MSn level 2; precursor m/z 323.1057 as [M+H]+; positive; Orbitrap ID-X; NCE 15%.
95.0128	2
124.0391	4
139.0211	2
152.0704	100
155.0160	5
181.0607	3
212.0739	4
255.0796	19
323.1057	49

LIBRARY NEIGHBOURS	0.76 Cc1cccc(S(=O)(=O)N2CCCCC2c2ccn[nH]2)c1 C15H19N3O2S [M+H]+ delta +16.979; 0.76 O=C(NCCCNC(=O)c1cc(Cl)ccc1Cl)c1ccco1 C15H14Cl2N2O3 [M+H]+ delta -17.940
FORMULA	C15H18N2O4S
GROUPS	amide, sulfonamide, benzene ring, furan
NAME	N-(3-{[(4-methylphenyl)sulfonyl]amino}propyl)-2-furamide
SMILES	Cc1ccc(S(=O)(=O)NCCCNC(=O)c2ccco2)cc1
